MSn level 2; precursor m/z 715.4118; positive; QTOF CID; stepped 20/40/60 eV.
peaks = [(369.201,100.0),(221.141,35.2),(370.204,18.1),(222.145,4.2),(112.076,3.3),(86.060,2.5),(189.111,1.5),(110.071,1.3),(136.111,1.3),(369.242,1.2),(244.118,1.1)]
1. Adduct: [2M+Na]+
2. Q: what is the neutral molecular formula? C17H26N6O2
3. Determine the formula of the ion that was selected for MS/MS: C34H52N12NaO4+
4. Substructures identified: methoxy; tertiary amine; pyrrolidine
5. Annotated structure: COC1CC(c2nc(C3CC3)n[nH]2)N(Cc2noc(C(C)(C)C)n2)C1
